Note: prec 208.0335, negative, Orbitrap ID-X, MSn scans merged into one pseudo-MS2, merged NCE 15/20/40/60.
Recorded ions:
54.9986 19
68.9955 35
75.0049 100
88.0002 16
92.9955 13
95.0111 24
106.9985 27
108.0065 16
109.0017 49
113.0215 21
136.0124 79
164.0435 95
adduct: [M-H]-
formula: C6H6F3N3O2
fragments: 164.0435 C5H5F3N3-, 136.0124 C3HF3N3-, 68.9955 CF3-
smiles: CCn1nnc(C(=O)O)c1C(F)(F)F
